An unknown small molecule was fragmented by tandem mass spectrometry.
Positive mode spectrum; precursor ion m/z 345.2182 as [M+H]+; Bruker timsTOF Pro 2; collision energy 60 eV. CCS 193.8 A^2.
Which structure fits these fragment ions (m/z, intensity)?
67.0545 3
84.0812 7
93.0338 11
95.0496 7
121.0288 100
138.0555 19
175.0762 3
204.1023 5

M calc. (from [M+H]+): 345.2182 - 1.0073 = 344.2109 Da
Mass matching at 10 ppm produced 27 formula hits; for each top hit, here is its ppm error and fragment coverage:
C17H29FN2O4 -0.6 ppm, 31%
C20H28N2O3 +2.7 ppm, 100%
C14H29N6O2P +5.7 ppm, 95%
C17H32N2O3S -7.1 ppm, 31%
C13H25FN8O2 +7.2 ppm, 95%
C20H28N2O3 accounts for the largest share of fragment intensity and is selected (+2.7 ppm, RDBE 8).
MS2 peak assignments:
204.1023 C12H14NO2+, loss of C8H15NO
138.0555 C7H8NO2+, loss of C13H21NO
121.0288 C7H5O2+, loss of C13H24N2O
95.0496 C6H7O+, loss of C14H22N2O2
93.0338 C6H5O+, loss of C14H24N2O2
84.0812 C5H10N+, loss of C15H19NO3
67.0545 C5H7+, loss of C15H22N2O3
Cleavage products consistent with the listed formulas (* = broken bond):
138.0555 *NC(=O)c1ccc(O*)cc1
121.0288 *Oc1ccc(C(*)=O)cc1
95.0496 *Oc1ccc(*)cc1
93.0338 *Oc1ccc(*)cc1
Taken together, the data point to O=C(NC1CCCC1N1CCC(O)C1)c1ccc(OC2CCC2)cc1 (C20H28N2O3).
